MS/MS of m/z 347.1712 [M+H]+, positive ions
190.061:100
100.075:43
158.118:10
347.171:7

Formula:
C17H22N4O4
Do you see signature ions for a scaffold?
100.075 = methylene-morpholinium
Can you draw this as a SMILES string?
Cn1nc(-c2ccco2)cc1NC(=O)N1CCOC2(CCCOC2)C1
Instrument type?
Orbitrap ID-X
Which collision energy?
30% (normalized)
